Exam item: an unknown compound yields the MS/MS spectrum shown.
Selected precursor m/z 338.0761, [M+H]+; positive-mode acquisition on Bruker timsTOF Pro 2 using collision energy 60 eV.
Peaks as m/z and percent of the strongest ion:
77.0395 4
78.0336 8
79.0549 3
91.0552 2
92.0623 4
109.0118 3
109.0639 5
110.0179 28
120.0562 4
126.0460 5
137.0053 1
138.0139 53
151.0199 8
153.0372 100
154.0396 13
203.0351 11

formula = C15H13F2N3O2S
smiles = COc1cc(Cn2nc3ccccn3c2=O)ccc1SC(F)F
name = 2-({4-[(difluoromethyl)sulfanyl]-3-methoxyphenyl}methyl)-2H,3H-[1,2,4]triazolo[4,3-a]pyridin-3-one
